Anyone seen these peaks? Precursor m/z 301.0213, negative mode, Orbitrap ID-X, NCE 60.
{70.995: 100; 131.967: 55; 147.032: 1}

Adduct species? [M-H]-
Possible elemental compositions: C8H2F4N8O (-0.6 ppm), C12H14O5S2 (+1.0 ppm), C15H11ClN2OS (+1.7 ppm); 34 CHNOPSFCl formulas within 5 ppm
Which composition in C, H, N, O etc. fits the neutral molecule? C15H11ClN2OS
Precursor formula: C15H10ClN2OS-
Inferred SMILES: c1(NC(=O)c2sc(Cl)nc2C)cccc2ccccc12
